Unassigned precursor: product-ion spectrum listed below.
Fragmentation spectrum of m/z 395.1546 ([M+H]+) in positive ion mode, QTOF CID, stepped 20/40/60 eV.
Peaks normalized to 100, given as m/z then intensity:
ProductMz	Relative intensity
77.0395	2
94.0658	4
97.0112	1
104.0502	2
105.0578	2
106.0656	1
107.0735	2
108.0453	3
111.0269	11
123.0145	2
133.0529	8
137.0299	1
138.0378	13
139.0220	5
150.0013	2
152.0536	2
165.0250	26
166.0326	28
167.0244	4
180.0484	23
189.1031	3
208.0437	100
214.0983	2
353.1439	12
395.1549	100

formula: C21H22N4O2S
smiles: CSc1cc(C(=O)Nc2cc(-c3ccccc3C)nn2C)ccc1NC(C)=O
